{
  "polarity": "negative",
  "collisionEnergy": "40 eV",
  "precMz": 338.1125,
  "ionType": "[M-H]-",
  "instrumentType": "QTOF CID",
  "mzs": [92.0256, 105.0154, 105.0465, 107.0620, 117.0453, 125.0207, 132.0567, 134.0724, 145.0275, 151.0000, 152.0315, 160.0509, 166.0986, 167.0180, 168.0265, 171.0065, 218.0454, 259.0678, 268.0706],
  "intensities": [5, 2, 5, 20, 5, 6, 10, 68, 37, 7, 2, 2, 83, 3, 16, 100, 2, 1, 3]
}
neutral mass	339.1195
precursor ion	C16H15F3N3O2-
fragments	171.0065 C8H2F3O-, 168.0265 C8H4F2NO-, 166.0986 C8H12N3O-, 151.0000 C8HF2O-, 145.0275 C7H4F3-, 134.0724 C7H8N3-, 132.0567 C7H6N3-, 107.0620 C6H7N2-
formula	C16H16F3N3O2
rdbe	9
groups	amide; methoxy; benzene ring; pyrrolidine; imidazole; aryl fluoride
smiles	COC1CC(c2ncc[nH]2)N(C(=O)Cc2cc(F)c(F)cc2F)C1
